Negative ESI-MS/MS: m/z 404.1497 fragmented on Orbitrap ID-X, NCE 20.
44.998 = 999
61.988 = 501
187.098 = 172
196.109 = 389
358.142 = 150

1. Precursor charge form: [M+HCOO]-
2. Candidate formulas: C15H25N3O5S (0.0 ppm), C10H24Cl2FN9 (-0.2 ppm), C15H23ClFN5O2 (-2.6 ppm), C12H23F2N3O7 (+3.0 ppm); 34 CHNOPSFCl formulas within 5 ppm
3. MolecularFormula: C15H25N3O5S
4. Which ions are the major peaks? 196.109 C9H14N3O2-
5. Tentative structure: O=C(NC1CC1)C(=O)N1CCN(S(=O)(=O)CC2CCCCO2)CC1
6. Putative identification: N-cyclopropyl-2-{4-[(oxan-2-yl)methanesulfonyl]piperazin-1-yl}-2-oxoacetamide
